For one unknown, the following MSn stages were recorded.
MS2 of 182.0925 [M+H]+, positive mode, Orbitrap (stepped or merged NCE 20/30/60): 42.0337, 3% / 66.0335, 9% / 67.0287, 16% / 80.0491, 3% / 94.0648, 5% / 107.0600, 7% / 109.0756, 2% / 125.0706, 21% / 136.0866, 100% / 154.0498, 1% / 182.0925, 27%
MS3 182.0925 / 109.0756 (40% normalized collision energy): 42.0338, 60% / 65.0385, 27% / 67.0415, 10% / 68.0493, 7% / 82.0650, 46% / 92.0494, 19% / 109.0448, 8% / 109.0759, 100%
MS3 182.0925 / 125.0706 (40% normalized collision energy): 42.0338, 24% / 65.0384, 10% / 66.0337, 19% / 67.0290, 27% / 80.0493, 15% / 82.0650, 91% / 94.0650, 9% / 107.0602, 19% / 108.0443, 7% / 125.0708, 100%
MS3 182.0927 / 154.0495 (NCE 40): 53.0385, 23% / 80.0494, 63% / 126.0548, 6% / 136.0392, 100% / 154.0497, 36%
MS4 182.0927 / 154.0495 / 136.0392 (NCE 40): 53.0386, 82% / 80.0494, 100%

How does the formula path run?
C8H12N3O2+, minus C2H3NO2 gives C6H9N2+
C8H12N3O2+, minus C2H3NO gives C6H9N2O+
What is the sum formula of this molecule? C8H11N3O2. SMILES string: Cc1cc(C)nc(NCC(=O)O)n1.
